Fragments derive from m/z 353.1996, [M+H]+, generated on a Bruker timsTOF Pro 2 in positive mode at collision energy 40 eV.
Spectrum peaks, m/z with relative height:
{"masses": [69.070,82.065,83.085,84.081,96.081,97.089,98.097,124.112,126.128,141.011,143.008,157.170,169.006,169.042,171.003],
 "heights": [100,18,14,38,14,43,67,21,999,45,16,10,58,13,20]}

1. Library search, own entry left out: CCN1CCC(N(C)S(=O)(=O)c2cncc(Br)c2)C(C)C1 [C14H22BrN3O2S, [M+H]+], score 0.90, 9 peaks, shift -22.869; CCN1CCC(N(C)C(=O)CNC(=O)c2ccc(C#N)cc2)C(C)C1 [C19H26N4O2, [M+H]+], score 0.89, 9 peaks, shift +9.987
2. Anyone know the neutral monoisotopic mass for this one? 352.1918
3. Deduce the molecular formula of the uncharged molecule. C19H29ClN2O2
4. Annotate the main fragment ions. 169.006 C8H6ClO2+; 141.011 C7H6ClO+; 126.128 C8H16N+; 98.097 C6H12N+; 97.089 C6H11N+; 84.081 C5H10N+; 69.070 C5H9+
5. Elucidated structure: c1ccc(CC(=O)N(C)C2CCN(CC)CC2C)c(OCC)c1Cl
